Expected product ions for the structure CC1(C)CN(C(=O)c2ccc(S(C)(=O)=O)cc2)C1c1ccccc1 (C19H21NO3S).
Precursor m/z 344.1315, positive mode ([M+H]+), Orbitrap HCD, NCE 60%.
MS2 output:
65.038=0.04 "C5H5+"
78.984=0.05 "CH3O2S+"
79.054=0.07 "C6H7+"
91.054=0.12 "C7H7+"
92.025=0.02 "C6H4O+"
95.049=0.03 "C6H7O+"
103.054=0.05 "C8H7+"
105.069=0.55
111.044=0.08
116.049=0.05 "C8H6N+"
117.070=0.05 "C9H9+"
120.020=0.04
121.028=1.00
130.077=0.02 "C10H10+"
132.044=0.02 "C8H6NO+"
133.052=0.04 "C8H7NO+"
134.060=0.27 "C8H8NO+"
145.101=0.03 "C11H13+"
183.011=0.36 "C8H7O3S+"
